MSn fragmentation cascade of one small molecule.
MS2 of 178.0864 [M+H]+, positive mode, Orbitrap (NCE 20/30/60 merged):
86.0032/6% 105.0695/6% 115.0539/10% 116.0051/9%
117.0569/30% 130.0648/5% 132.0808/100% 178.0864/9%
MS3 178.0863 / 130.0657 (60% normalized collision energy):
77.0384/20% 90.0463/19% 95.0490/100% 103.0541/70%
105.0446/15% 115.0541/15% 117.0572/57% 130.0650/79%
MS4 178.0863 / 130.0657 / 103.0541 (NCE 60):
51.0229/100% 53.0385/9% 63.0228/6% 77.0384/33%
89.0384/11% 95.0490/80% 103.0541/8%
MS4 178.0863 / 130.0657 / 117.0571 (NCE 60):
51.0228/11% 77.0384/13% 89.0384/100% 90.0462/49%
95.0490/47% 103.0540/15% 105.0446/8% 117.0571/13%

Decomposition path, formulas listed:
C10H12NO2+, minus CH4O2 gives C9H8N+, minus CHN gives C8H7+
C10H12NO2+, minus CH4O2 gives C9H8N+, minus CH gives C8H7N+
FORMULA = C10H11NO2
SMILES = O=C(O)C1CCNc2ccccc21
